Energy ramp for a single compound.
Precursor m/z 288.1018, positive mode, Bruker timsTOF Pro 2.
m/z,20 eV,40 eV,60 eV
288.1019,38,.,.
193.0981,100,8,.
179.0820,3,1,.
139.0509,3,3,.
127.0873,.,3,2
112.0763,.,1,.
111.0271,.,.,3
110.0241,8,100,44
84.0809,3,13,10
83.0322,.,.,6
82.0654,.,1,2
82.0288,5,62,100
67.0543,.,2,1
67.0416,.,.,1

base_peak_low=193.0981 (C10H13N2O2+); base_peak_high=82.0288 (C4H4NO+)
Ion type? [M+H]+. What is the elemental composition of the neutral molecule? C11H17N3O4S. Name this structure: N-[1-(3-methyl-1,2-oxazole-5-carbonyl)piperidin-3-yl]methanesulfonamide. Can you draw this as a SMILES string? Cc1cc(C(=O)N2CCCC(NS(C)(=O)=O)C2)on1.
